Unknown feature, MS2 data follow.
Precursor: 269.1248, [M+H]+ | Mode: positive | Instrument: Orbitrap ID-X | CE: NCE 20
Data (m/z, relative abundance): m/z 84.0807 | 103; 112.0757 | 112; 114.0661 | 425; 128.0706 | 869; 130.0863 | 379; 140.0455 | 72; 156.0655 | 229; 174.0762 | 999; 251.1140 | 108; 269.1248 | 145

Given [M+H]+, one obtains M = 269.1248 - 1.0073 = 268.1175 Da.
Filtering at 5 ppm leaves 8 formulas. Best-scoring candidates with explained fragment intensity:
C11H16N4O4 +1.4 ppm, 100%
C8H17FN4O5 -2.9 ppm, 91%
C9H21N2O5P -4.8 ppm, 75%
Best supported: C11H16N4O4, mass error +1.4 ppm, RDBE 6.
So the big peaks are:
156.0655 C7H10NO3+, loss of C4H7N3O
130.0863 C6H12NO2+, loss of C5H5N3O2
128.0706 C6H10NO2+, loss of C5H7N3O2
114.0661 C4H8N3O+, loss of C7H9NO3
112.0757 C6H10NO+, loss of C5H7N3O3
Bond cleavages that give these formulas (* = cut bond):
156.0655 *C(=O)N1CCCC(C(=O)O)C1
130.0863 *N1CCCC(C(=O)O)C1
128.0706 *N1CCCC(C(=O)O)C1
114.0661 *NCc1nc(C)no1
Formula C11H16N4O4 - structure Cc1noc(CNC(=O)N2CCCC(C(=O)O)C2)n1.
